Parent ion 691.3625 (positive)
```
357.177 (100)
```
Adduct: [2M+Na]+
Formula: C16H25F3N2O2
Instrument: Bruker timsTOF Pro 2
Collision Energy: stepped 20/40/60 eV
Ccs: 255.8
